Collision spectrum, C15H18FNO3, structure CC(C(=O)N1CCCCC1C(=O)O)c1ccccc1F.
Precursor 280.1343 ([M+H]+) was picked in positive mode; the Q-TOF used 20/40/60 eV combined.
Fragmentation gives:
{"mz": [77.040, 84.082, 103.055, 123.061, 130.087, 234.129, 280.135],
 "RelativeIntensity": [174, 527, 577, 999, 856, 73, 50]}
CCS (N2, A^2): 158.2
